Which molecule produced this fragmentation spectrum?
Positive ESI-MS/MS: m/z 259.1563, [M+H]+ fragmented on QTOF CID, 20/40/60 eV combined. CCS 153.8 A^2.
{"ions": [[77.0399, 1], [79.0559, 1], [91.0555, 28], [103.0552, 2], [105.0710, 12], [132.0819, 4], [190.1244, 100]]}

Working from [M+H]+: M = 259.1563 - 1.0073 = 258.1490 Da.
The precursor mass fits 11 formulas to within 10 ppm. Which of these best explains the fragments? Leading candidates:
C11H19FN4O2 -0.7 ppm, 100%
C12H23N2O2P -2.7 ppm, 29%
C14H18N4O +3.7 ppm, 100%
C11H22N4OS -9.3 ppm, 96%
C7H15FN10 +9.7 ppm, 33%
Parsimony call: C14H18N4O (+3.7 ppm, RDBE 8) beats C11H19FN4O2, which covers the fragments equally but needs more heteroatom kinds.
Going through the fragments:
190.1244 C12H16NO+, loss of C2H3N3
132.0819 C9H10N+, loss of C5H9N3O
105.0710 C8H9+, loss of C6H10N4O
91.0555 C7H7+, loss of C7H12N4O; benzyl/tropylium
Cleavage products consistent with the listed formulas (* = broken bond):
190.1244 *CC(C)NC(=O)CCc1ccccc1
105.0710 *CCc1ccccc1
91.0555 *Cc1ccccc1
Annotation: CC(Cn1cncn1)NC(=O)CCc1ccccc1, C14H18N4O
